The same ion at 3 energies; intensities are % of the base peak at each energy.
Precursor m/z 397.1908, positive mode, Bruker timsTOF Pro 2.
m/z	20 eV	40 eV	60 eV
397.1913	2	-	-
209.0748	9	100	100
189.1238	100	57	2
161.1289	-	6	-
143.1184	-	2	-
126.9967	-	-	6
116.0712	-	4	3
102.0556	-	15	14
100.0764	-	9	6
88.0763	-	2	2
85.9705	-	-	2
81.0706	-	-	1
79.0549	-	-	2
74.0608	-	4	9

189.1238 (C8H17N2O3+) dominates at low energy and 209.0748 (C10H13N2OS+) at high energy.
adduct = [M+H]+
formula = C18H28N4O4S
name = 2-[({4-[(5-cyclohexyl-1,3-thiazol-2-yl)carbamoyl]morpholin-2-yl}methyl)(methyl)amino]acetic acid
smiles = CN(CC(=O)O)CC1CN(C(=O)Nc2ncc(C3CCCCC3)s2)CCO1
